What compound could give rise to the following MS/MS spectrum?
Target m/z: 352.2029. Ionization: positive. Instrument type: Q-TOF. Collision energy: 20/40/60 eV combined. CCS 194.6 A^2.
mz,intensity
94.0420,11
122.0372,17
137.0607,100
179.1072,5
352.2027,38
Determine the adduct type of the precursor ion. [M+H]+. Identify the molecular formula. C21H25N3O2. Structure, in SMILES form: COc1cc(CNc2cnn(-c3ccccc3)c2C)ccc1OC(C)C.
